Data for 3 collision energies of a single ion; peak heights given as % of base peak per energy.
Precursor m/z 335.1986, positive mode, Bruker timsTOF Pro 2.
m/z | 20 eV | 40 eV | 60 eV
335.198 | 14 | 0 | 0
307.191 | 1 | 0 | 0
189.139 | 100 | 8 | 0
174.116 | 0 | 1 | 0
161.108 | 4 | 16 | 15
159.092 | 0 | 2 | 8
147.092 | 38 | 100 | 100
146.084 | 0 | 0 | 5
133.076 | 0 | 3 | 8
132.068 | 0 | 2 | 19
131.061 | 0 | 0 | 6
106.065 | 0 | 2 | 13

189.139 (C12H17N2+) dominates at low energy and 147.092 (C9H11N2+) at high energy.
Which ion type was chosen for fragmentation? [M+H]+
Product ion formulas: 189.139 C12H17N2+; 161.108 C10H13N2+; 147.092 C9H11N2+; 132.068 C8H8N2+; 106.065 C7H8N+
Elemental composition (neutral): C19H22N6
Inferred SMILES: CC1CCN(C)c2ccccc2N1Cc1nnnn1-c1ccccc1
State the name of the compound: 2,5-dimethyl-1-[(1-phenyl-1H-1,2,3,4-tetrazol-5-yl)methyl]-2,3,4,5-tetrahydro-1H-1,5-benzodiazepine
